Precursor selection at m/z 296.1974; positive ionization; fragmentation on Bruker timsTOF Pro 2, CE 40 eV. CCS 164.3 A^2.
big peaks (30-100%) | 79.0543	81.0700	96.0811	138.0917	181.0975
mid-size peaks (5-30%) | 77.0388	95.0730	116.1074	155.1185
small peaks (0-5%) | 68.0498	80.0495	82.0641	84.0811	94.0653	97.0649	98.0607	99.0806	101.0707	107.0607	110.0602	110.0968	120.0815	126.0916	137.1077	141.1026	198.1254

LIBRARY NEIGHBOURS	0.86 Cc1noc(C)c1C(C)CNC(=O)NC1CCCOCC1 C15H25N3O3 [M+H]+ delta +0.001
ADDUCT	[M+H]+
FORMULA	C15H25N3O3
PRECURSOR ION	C15H26N3O3+
RDBE	5
SMILES	Cc1noc(C)c1C(C)CNC(=O)NC1(CCO)CCC1
NAME	1-[2-(3,5-dimethyl-1,2-oxazol-4-yl)propyl]-3-[1-(2-hydroxyethyl)cyclobutyl]urea
